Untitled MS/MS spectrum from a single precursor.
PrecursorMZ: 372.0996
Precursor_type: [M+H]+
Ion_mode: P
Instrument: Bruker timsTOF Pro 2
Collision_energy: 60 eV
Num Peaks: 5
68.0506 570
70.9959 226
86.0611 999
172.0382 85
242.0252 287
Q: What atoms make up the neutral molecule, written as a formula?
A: C16H16F3N3O2S
Q: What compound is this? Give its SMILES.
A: O=C(NCc1csc(-c2ccc(C(F)(F)F)cc2)n1)C1CC(O)CN1
